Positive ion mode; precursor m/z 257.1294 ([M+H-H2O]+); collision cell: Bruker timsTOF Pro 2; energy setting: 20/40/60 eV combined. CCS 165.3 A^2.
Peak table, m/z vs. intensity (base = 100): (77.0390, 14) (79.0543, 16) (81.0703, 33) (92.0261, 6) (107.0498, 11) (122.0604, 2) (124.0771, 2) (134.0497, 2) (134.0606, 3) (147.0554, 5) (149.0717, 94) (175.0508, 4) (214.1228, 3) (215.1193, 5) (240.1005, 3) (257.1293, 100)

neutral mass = 274.1317
candidate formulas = C12H19FN2O4 (-0.7 ppm), C13H23O4P (-2.6 ppm), C15H18N2O3 (+3.5 ppm), C10H19ClN6O (+6.6 ppm), C15H21ClF2 (+9.9 ppm); 20 CHNOPSFCl formulas within 10 ppm
formula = C15H18N2O3
groups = alcohol, methoxy, benzene ring
smiles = COc1ccc(-c2noc(CC3(O)CCCC3)n2)cc1
